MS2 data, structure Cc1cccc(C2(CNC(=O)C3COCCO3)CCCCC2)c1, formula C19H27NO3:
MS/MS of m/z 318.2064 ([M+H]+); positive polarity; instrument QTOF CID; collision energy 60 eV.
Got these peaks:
large:
105.0707 [C8H9+]
medium:
77.0396 [C6H5+] 79.0553 [C6H7+] 87.0448 [C4H7O2+] 103.0551 [C8H7+]
Collision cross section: 177.0
